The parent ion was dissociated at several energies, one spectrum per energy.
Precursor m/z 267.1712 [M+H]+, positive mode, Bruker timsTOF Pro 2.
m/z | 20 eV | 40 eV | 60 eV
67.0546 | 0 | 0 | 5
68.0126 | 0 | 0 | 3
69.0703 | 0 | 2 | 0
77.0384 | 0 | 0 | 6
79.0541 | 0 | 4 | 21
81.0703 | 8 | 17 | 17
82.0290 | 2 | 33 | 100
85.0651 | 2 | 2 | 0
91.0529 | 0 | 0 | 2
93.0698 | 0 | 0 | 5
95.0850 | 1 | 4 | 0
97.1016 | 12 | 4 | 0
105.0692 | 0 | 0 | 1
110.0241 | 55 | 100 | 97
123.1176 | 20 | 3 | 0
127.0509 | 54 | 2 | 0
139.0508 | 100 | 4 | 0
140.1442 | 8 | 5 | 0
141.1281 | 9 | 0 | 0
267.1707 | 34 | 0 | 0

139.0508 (C6H7N2O2+) dominates at low energy and 82.0290 (C4H4NO+) at high energy.
- Which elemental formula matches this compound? C14H22N2O3
- Which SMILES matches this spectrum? CC(C)(C)C1OCCC1CNC(=O)Cc1ccon1
